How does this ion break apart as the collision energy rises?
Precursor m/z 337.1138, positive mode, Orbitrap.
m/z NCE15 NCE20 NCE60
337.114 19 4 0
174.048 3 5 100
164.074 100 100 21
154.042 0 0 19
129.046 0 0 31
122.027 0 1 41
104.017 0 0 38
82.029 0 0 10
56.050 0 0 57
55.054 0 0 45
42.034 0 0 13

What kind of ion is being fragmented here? [M+H]+
For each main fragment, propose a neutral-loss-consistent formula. 164.074 C6H14NO2S+, 122.027 C3H8NO2S+, 104.017 C3H6NOS+, 82.029 C4H4NO+, 56.050 C3H6N+, 55.054 C4H7+, 42.034 C2H4N+
Identify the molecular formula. C12H18F2N4O3S
Report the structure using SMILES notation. CC1CCN(C(=O)Nc2cnn(CC(F)F)c2)CCS1(=O)=O
Which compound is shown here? N-[1-(2,2-difluoroethyl)-1H-pyrazol-4-yl]-7-methyl-1,1-dioxo-1lambda6,4-thiazepane-4-carboxamide
